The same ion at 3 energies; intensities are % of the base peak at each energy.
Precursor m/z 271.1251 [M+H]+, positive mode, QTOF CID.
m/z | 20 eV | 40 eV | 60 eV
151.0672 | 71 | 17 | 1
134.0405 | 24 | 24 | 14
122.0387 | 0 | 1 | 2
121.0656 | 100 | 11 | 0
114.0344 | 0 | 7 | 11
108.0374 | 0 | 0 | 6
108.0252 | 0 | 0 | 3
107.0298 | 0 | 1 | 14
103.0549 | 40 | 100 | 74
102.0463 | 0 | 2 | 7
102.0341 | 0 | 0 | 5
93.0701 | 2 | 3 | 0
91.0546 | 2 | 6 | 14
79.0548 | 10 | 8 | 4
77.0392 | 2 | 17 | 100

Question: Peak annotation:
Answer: 151.0672 C8H8FN2+, 134.0405 C8H5FN+, 121.0656 C8H9O+, 114.0344 C8H4N+, 107.0298 C7H4F+, 91.0546 C7H7+, 79.0548 C6H7+
Question: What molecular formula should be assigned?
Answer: C16H15FN2O
Question: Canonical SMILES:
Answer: c1ccccc1C(CO)NCc1ccc(F)c(C#N)c1
